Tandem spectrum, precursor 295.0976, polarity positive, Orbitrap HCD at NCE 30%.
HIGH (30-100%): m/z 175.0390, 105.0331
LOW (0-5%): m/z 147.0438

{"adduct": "[M+H]+", "neutral_mass": "294.0892", "formula": "C18H14O4", "fragments": "175.0390 C10H7O3+, 105.0331 C7H5O+", "class": "Linear 1,3-diarylpropanoids", "groups": "ketone, methoxy, benzene ring, furan", "smiles": "COc1c(C(=O)CC(=O)c2ccccc2)ccc2occc12", "name": "Pongamol", "main_family": "Fabaceae"}
